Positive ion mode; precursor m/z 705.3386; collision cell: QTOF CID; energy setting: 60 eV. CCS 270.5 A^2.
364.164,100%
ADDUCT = [2M+Na]+
FORMULA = C19H23N3O3
